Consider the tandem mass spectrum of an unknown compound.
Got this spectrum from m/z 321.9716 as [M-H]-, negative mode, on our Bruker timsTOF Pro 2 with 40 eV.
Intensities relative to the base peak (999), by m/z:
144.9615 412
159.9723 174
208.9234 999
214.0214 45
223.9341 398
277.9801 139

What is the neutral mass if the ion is [M-H]-? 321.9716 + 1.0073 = 322.9789 Da.
Accurate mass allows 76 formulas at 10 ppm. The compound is C11H11Cl2NO4S (+0.9 ppm, 6 rings plus double bonds).
Consistent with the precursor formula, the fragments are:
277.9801 C10H10Cl2NO2S-, loss of carbon dioxide (CO2)
223.9341 C6H4Cl2NO2S-, loss of C5H6O2
208.9234 C6H3Cl2O2S-, loss of C5H7NO2
144.9615 C6H3Cl2-, loss of C5H7NO4S
The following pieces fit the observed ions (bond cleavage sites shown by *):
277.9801 *C1CCN(S(=O)(=O)c2cc(Cl)cc(Cl)c2)C1
223.9341 *N(*)S(=O)(=O)c1cc(Cl)cc(Cl)c1
208.9234 *S(=O)(=O)c1cc(Cl)cc(Cl)c1
144.9615 *c1cc(Cl)cc(Cl)c1
The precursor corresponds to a C11H11Cl2NO4S species with structure O=C(O)C1CCN(S(=O)(=O)c2cc(Cl)cc(Cl)c2)C1.
